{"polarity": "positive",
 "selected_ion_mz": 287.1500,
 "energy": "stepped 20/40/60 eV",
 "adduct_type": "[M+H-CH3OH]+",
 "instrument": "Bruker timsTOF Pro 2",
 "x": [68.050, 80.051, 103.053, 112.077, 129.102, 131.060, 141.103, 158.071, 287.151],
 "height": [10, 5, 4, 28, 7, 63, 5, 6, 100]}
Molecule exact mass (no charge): 318.1692. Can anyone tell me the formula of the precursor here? C15H19N4O2+. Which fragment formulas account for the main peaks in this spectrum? 158.071 C9H8N3+, 131.060 C8H7N2+, 112.077 C6H10NO+, 80.051 C5H6N+, 68.050 C4H6N+. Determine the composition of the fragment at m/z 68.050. C4H6N+. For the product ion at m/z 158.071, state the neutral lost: C6H11NO2. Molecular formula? C16H22N4O3. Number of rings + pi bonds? 8. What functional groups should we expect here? amide; methoxy; tertiary amine; pyrrolidine; furan; pyrazole. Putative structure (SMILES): COC1CCN(Cc2cn(C)nc2C(=O)NCc2ccoc2)C1. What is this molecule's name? N-[(furan-3-yl)methyl]-4-[(3-methoxypyrrolidin-1-yl)methyl]-1-methyl-1H-pyrazole-3-carboxamide.
